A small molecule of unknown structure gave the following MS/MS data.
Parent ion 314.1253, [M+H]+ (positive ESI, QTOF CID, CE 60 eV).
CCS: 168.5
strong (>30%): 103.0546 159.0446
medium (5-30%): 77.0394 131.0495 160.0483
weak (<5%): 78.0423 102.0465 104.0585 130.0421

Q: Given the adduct [M+H]+, what is the neutral mass? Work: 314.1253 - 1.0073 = 313.1180 Da.
Against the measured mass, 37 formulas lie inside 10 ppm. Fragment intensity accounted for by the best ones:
C15H15N5O3 +1.7 ppm, 100%
C12H16FN5O4 -1.9 ppm, 100%
C13H20N3O4P -3.6 ppm, 100%
C9H16N9O2P +5.0 ppm, 100%
Tie-break: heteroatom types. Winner C15H15N5O3 (+1.7 ppm, RDBE 11); runner-up C12H16FN5O4 needs more element kinds.
Interpreting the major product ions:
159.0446 C10H7O2+, loss of C5H9N5O
131.0495 C9H7O+, loss of C6H9N5O2
103.0546 C8H7+, loss of C7H9N5O3
77.0394 C6H5+, loss of C9H11N5O3; phenyl
Bond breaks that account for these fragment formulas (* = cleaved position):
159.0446 *C(=O)c1c(C)oc2ccccc12
131.0495 *c1c(C)oc2ccccc12
All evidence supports C15H15N5O3 with the connectivity c1(C2CN(C(=O)c3c(C)oc4ccccc34)CCO2)nnn[nH]1.
